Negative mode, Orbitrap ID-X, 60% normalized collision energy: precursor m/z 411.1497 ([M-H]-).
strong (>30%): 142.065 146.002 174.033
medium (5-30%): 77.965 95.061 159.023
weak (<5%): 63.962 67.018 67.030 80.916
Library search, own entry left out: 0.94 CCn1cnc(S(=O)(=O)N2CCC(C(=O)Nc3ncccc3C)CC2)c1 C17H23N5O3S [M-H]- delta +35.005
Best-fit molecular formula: C21H24N4O3S
Which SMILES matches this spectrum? C(C)n1cnc(S(=O)(=O)N2CCC(C(=O)Nc3cccc4ccccc34)CC2)c1
Name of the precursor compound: 1-[(1-ETHYL-1H-IMIDAZOL-4-YL)SULFONYL]-N-(NAPHTHALEN-1-YL)PIPERIDINE-4-CARBOXAMIDE
